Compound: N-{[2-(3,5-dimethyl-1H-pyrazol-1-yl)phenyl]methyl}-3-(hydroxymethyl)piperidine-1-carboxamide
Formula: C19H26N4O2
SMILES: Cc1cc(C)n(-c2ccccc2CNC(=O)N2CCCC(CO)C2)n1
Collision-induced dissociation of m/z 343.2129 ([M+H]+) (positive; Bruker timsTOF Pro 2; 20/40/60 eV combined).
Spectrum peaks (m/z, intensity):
strong (>30%): 116.1073 185.1079 228.1138
medium (5-30%): 143.0734 144.0810 167.0735 168.0808 169.0777 170.0844 343.2131
weak (<5%): 98.0964 115.0546 117.0702 127.0544 141.0705 158.0966
Ion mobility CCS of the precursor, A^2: 182.0
